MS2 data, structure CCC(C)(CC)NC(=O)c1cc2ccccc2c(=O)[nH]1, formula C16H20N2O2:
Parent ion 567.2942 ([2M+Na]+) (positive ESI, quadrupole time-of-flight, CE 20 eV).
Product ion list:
- DOMINANT, over 30%: 295.1421
- INTERMEDIATE, 5 to 30%: 189.0658
- MINOR, up to 5%: 197.0598
Ion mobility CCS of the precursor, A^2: 292.3
